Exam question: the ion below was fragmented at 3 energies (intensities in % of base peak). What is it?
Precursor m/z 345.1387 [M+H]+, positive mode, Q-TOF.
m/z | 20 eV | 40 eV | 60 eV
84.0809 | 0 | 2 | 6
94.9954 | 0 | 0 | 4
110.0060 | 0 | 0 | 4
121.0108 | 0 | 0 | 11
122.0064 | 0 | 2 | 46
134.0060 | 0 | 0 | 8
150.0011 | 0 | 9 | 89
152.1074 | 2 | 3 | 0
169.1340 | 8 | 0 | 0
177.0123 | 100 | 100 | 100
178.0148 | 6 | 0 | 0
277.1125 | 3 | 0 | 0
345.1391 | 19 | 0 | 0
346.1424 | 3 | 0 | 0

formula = C17H20N4O2S
smiles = O=C(NC1CCN(C(=O)C2CC2)CC1)c1c[nH]nc1-c1ccsc1
